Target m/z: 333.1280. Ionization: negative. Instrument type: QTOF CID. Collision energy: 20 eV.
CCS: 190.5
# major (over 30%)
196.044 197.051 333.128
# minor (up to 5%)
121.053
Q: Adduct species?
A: [M-H]-
Q: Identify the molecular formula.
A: C17H22N2O3S
Q: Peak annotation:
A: 197.051 C9H11NO2S-, 196.044 C9H10NO2S-, 121.053 C7H7NO-
Q: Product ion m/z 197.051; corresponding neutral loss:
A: C8H10NO
Q: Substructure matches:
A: methoxy, aniline nitrogen, sulfonamide, benzene ring
Q: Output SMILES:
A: COc1cc(C)ccc1NC(C)c1ccc(NS(C)(=O)=O)cc1
